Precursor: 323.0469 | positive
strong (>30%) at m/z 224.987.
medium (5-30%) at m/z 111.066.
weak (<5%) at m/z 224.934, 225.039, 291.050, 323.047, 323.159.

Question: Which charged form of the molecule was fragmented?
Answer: [M+H]+
Question: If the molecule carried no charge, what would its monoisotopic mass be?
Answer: 322.0388
Question: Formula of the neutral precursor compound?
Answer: C14H12Cl2N4O
Question: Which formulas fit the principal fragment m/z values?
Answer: 224.987 C11H7Cl2O+; 111.066 C4H7N4+
Question: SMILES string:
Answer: Cc1nc(NCc2ccc(-c3cc(Cl)cc(Cl)c3)o2)n[nH]1
Question: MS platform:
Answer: Orbitrap ID-X
Question: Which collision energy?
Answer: 20% (normalized)
